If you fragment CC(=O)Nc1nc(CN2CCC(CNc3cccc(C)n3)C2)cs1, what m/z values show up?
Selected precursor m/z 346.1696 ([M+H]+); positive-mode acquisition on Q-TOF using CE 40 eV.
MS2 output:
113.0174 100 C4H5N2S+
155.0280 77 C6H7N2OS+
192.1504 25 C11H18N3+
121.0775 11 C7H9N2+
175.1236 8 C11H15N2+
109.0768 6 C6H9N2+
346.1702 6 C17H24N5OS+
173.1081 4 C11H13N2+
96.0453 4
84.0818 3 C5H10N+
128.0173 3
163.1232 2 C10H15N2+
147.0924 2 C9H11N2+
275.0970 2
179.0639 2 C9H11N2S+
238.1024 2 C11H16N3OS+
CCS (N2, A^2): 177.5
